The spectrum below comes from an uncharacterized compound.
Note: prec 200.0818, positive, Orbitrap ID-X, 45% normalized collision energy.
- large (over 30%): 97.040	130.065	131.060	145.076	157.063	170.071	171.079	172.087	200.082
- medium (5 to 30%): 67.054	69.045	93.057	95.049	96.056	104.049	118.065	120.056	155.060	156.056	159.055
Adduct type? [M+H-H2O]+
Predicted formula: C11H11N3O2
Functional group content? carboxylic acid; pyrimidine
Structural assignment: Cc1cc(C(=O)O)c(C)n1-c1ncccn1
